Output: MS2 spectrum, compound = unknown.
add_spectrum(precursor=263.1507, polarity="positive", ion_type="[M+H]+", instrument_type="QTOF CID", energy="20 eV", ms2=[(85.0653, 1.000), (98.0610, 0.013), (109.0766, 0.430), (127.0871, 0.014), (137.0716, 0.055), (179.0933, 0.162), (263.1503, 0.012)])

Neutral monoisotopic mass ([M+H]+): 263.1507 - 1.0073 = 262.1434 Da
The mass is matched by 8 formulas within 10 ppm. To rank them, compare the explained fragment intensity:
C13H18N4O2 +1.7 ppm, 100%
C8H19ClN8 +5.0 ppm, 99%
C11H23N2O3P -4.6 ppm, 97%
C10H19FN4O3 -2.7 ppm, 90%
C12H23ClN2O2 -5.3 ppm, 71%
Candidates C13H18N4O2 and C8H19ClN8 explain the spectrum equally; C13H18N4O2 is correct (+1.7 ppm, RDBE 7).
Fragments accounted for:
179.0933 C8H11N4O+, loss of C5H8O
137.0716 C7H9N2O+, loss of C6H10N2O
109.0766 C6H9N2+, loss of C7H10N2O2
85.0653 C5H9O+, loss of C8H10N4O
The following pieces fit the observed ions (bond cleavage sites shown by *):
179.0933 *c1noc(Cn2nc(C)cc2C)n1
137.0716 *Cc1nc(C2(*)CCC2)no1
109.0766 *Cn1nc(C)cc1C
85.0653 *C1(OC)CCC1
Which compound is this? 5-[(3,5-dimethyl-1H-pyrazol-1-yl)methyl]-3-(1-methoxycyclobutyl)-1,2,4-oxadiazole, C13H18N4O2, SMILES COC1(c2noc(Cn3nc(C)cc3C)n2)CCC1.
